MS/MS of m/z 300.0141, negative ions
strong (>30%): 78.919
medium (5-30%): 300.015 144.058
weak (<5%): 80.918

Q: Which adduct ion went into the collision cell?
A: [M-H]-
Q: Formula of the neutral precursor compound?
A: C14H12BrN3
Q: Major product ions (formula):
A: 144.058 C8H6N3-; 78.919 Br-
Q: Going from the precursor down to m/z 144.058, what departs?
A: C6H5Br
Q: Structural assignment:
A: CC(Nc1ccc(C#N)cn1)c1ccccc1Br
Q: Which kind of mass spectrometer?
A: Bruker timsTOF Pro 2
Q: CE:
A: 20 eV
Q: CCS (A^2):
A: 161.6
